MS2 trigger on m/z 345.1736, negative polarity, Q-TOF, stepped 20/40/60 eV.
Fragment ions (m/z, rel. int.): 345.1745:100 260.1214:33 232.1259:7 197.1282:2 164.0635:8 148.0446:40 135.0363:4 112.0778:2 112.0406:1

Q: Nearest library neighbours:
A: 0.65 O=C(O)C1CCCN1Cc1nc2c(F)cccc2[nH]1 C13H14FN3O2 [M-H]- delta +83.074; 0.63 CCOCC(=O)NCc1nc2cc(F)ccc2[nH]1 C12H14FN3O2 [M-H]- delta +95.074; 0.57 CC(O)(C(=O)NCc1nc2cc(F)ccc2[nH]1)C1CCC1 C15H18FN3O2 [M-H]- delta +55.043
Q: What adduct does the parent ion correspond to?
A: [M-H]-
Q: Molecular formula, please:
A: C18H23FN4O2
Q: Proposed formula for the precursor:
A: C18H22FN4O2-
Q: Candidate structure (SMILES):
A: C1CC(C(O)C(=O)NC2CC2)CCN1Cc1nc2c(F)cccc2[nH]1
